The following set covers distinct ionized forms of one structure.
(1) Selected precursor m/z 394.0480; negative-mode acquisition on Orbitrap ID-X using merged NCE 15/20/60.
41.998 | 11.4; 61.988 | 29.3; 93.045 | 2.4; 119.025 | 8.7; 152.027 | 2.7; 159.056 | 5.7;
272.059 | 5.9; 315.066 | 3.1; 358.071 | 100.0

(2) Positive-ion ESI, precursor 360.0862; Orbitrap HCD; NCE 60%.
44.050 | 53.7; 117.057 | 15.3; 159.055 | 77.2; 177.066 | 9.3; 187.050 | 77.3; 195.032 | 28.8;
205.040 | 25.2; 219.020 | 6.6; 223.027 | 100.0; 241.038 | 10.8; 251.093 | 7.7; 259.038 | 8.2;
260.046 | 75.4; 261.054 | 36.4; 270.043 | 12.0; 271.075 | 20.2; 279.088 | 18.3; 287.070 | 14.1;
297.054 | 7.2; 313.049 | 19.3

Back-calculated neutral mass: 359.0786 from 394.0480 as [M+Cl]-, 359.0789 from 360.0862 as [M+H]+.
formula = C16H14ClN5O3
fragments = from the [M+Cl]- precursor, 358.071 C16H13ClN5O3-; 272.059 C14H11ClN3O-; 159.056 C9H7N2O-; 119.025 C6H3N2O-; 41.998 CNO-
name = 5-[4-chloro-3-(2-oxoimidazolidin-1-yl)benzamido]pyridine-2-carboxamide
smiles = C(=O)(Nc1ccc(C(N)=O)nc1)c1ccc(Cl)c(N2CCNC2=O)c1
